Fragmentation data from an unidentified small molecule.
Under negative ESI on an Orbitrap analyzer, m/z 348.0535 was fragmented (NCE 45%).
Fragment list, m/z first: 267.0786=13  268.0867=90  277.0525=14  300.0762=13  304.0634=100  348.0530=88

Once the [M-H]- adduct is accounted for, M = 348.0535 + 1.0073 = 349.0608 Da.
Taking C19H12ClN3O2 from the 54 candidates at 5 ppm (-2.9 ppm error, RDBE 15).
Annotated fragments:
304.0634 C18H11ClN3-, loss of carbon dioxide (CO2)
268.0867 C18H10N3-, loss of CHClO2
267.0786 C18H9N3-, loss of CH2ClO2
Fragment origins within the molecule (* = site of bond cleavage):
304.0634 *c1ccc2c(c1)nc(Nc1cccc(Cl)c1)c1ccncc12
268.0867 *c1cccc(Nc2nc3cc(*)ccc3c3cnccc23)c1
267.0786 *c1cccc(Nc2nc3cc(*)ccc3c3cnccc23)c1
Class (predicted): Naphthyridines
The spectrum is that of Silmitasertib, C19H12ClN3O2, SMILES O=C(O)c1ccc2c(c1)nc(Nc1cccc(Cl)c1)c1ccncc12.
